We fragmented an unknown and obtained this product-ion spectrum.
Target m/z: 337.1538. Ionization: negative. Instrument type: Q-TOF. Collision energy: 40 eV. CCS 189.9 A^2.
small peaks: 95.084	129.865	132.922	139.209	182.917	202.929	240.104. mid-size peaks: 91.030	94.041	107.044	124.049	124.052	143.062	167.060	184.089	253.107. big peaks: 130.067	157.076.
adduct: [M-H]-
fragments: 167.060 C11H7N2-, 157.076 C10H9N2-, 143.062 C9H7N2-, 124.049 C3H4N6-, 91.030 C5H3N2-
formula: C16H18N8O
rdbe: 12
groups: urea; benzene ring; pyrazole
smiles: CC(NC(=O)N1Cc2cnn(-c3ccccc3)c2C1)c1nnnn1C
name: N-[1-(1-methyl-1H-1,2,3,4-tetrazol-5-yl)ethyl]-1-phenyl-1H,4H,5H,6H-pyrrolo[3,4-c]pyrazole-5-carboxamide
